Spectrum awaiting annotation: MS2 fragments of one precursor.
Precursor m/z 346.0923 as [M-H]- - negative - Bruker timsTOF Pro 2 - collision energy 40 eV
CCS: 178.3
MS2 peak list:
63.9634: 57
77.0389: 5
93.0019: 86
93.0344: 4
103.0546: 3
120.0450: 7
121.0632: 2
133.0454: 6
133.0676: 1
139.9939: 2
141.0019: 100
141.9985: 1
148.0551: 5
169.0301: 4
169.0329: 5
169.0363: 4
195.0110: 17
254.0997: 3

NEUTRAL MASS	347.0991
FORMULA	C18H18FNO3S
RDBE	10
SMILES	CCS(=O)(=O)c1ccccc1C(=O)NC1CCc2cc(F)ccc21
